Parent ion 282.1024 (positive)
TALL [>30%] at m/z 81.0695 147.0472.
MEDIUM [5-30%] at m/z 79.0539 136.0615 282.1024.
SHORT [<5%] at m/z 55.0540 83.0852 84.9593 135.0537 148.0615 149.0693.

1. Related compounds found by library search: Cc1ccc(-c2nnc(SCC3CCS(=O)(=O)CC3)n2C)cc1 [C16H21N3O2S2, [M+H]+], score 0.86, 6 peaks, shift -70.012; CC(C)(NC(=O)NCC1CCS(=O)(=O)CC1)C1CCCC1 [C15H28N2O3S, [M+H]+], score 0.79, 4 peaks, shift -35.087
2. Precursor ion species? [M+H]+
3. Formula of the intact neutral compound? C11H15N5O2S
4. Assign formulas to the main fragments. 147.0472 C6H11O2S+; 136.0615 C5H6N5+; 83.0852 C6H11+; 81.0695 C6H9+; 79.0539 C6H7+; 55.0540 C4H7+
5. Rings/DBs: 7
6. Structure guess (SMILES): O=S1(=O)CCC(CNc2ncnc3[nH]ncc23)CC1
7. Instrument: Orbitrap ID-X
8. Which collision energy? 45% (normalized)
